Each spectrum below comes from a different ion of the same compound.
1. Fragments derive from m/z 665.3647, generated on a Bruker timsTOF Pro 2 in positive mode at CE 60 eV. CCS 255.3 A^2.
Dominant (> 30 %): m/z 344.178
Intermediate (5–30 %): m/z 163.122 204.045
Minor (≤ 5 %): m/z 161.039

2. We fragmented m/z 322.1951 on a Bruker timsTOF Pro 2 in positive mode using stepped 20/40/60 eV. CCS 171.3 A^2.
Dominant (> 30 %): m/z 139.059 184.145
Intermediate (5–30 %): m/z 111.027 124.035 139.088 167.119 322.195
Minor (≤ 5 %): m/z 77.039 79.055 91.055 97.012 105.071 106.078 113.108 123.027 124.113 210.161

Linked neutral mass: 321.1877 from 665.3647 as [2M+Na]+, 321.1878 from 322.1951 as [M+H]+
1. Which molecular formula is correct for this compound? C17H27N3OS
2. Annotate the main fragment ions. from the [2M+Na]+ precursor, 344.178 C17H27N3NaOS+, 204.045 C9H11NNaOS+
3. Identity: N-[1-(2,5-dimethylthiophen-3-yl)ethyl]-[1,3'-bipyrrolidine]-1'-carboxamide
4. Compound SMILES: Cc1cc(C(C)NC(=O)N2CCC(N3CCCC3)C2)c(C)s1
